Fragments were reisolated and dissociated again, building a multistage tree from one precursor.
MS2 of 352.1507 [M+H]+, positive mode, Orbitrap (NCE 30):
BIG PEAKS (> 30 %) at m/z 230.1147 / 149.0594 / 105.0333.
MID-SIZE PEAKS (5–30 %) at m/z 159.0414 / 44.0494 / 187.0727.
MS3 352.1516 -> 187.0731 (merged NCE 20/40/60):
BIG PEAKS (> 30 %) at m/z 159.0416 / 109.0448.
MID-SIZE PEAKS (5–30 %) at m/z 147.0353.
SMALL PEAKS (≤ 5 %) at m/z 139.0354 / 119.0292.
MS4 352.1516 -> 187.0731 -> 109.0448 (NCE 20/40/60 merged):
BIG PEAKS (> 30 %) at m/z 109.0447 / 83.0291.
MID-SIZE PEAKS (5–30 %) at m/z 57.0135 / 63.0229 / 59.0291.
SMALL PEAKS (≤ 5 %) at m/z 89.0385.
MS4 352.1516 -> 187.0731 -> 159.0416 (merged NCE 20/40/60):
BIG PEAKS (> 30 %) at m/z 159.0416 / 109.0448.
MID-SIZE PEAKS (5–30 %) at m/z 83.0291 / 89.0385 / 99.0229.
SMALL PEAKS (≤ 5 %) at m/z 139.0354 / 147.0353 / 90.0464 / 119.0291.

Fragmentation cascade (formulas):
C19H21F3NO2+ -(C9H11NO2)-> C10H10F3+ -(C3H4F2)-> C7H6F+
C19H21F3NO2+ -(C9H11NO2)-> C10H10F3+ -(C2H4)-> C8H6F3+
Formula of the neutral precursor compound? C19H20F3NO2
Likely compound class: Benzoic acids and derivatives
SMILES: CC(Cc1cccc(C(F)(F)F)c1)NCCOC(=O)c1ccccc1
Best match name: benfluorex
